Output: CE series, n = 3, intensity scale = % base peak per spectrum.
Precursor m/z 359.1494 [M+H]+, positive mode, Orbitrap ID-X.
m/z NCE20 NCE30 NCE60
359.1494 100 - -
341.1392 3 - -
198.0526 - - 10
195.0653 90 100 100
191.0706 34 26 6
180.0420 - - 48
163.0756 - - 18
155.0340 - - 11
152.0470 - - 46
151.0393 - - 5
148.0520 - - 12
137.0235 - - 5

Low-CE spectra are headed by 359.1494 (C20H23O6+); high-CE spectra are headed by 195.0653 (C10H11O4+).
Fragments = 195.0653 C10H11O4+, 191.0706 C11H11O3+, 180.0420 C9H8O4+, 163.0756 C10H11O2+, 152.0470 C8H8O3+, 148.0520 C9H8O2+
Formula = C20H22O6
Class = Phenylpropanoids and polyketides / Linear 1,3-diarylpropanoids
Smiles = COc1cc(OC)c(C(=O)C=Cc2ccc(OC)c(OC)c2)c(OC)c1
Name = 3,4,2',4',6'-PENTAMETHOXYCHALCONE
